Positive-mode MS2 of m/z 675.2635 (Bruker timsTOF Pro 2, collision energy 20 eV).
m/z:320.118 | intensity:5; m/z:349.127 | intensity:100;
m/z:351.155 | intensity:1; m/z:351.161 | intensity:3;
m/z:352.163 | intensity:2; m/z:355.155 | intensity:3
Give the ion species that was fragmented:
[2M+Na]+
Neutral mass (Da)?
326.1379
What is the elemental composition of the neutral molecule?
C17H18N4O3
Fragment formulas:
349.127 C17H18N4NaO3+
